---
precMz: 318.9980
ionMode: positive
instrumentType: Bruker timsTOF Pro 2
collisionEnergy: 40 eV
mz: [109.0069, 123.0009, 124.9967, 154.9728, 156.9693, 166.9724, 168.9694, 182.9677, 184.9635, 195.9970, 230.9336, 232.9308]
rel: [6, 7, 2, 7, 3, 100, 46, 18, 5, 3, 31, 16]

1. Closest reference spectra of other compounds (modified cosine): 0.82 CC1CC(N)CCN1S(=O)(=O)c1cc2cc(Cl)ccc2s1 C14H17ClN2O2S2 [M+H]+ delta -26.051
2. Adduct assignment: [M+H]+
3. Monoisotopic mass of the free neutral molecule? 317.9900
4. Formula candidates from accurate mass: C10H3N6O5P (+1.5 ppm), C11H11ClN2O3S2 (+2.4 ppm), C15H5F2O4P (+4.3 ppm), C11H3ClF4N4O (-7.6 ppm); 95 CHNOPSFCl formulas within 10 ppm
5. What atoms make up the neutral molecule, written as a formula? C11H11ClN2O3S2
6. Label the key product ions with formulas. 230.9336 C8H4ClO2S2+; 166.9724 C8H4ClS+
7. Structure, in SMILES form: S(=O)(=O)(NCCC(N)=O)c1cc2cc(Cl)ccc2s1
